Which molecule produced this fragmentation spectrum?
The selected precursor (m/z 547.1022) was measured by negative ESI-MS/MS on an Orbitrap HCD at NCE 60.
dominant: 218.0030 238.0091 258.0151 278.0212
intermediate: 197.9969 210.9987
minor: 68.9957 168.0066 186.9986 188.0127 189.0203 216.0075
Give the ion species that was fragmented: [M-H]-. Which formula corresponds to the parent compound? C23H16F8N4O3. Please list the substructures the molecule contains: amide, urea, benzene ring, pyridine, trifluoromethyl, aryl fluoride. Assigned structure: CNC(=O)c1cc(Oc2ccc(NC(=O)Nc3cc(C(F)(C(F)(F)F)C(F)(F)F)ccc3F)cc2)ccn1. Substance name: APS6-45.
